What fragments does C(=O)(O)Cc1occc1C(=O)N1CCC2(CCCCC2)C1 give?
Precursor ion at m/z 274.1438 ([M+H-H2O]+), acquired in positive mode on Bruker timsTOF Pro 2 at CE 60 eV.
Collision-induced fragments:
77.0409 7
81.0332 15 C5H5O+
91.0535 13 C7H7+
95.0733 8 C6H9N+
109.0288 100 C6H5O2+
115.0525 7
Collision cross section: 163.3
